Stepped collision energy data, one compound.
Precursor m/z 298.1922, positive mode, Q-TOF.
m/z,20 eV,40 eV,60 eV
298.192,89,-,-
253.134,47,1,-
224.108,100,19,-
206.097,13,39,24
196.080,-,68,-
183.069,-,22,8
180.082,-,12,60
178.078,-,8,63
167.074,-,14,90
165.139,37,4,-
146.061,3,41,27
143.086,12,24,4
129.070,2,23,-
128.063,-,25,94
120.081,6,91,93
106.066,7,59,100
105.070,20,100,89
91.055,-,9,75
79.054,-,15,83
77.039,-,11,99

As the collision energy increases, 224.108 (C15H14NO+) gives way to 106.066 (C7H8N+) as the dominant ion.
- PRECURSOR_TYPE: [M+H]+
- Which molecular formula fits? C18H23N3O
- Please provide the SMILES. CN(C)Cc1cccc(CNC(=O)c2[nH]ccc2C2CC2)c1
